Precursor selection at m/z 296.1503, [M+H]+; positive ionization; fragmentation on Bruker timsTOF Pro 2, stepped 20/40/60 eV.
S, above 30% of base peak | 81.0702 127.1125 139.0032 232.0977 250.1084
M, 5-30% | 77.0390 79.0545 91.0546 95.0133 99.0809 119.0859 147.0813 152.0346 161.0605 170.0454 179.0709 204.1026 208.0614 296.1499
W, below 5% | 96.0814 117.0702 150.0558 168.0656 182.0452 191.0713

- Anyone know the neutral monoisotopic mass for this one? 295.1420
- Give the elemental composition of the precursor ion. C15H22NO5+
- Label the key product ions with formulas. 250.1084 C13H16NO4+; 232.0977 C13H14NO3+; 139.0032 C6H3O4+; 127.1125 C8H15O+; 81.0702 C6H9+
- Ion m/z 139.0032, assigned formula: C6H3O4+
- What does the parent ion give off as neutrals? C2H6O (ethanol) to 250.1084
- State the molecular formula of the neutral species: C15H21NO5
- In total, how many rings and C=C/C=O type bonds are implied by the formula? 6
- Detected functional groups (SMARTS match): carboxylic acid; amide; furan
- Propose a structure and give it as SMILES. C(C)OC1CC(N(C)C(=O)c2ccc(C(=O)O)o2)C1(C)C
- Molecule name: 5-[(3-ethoxy-2,2-dimethylcyclobutyl)(methyl)carbamoyl]furan-2-carboxylic acid
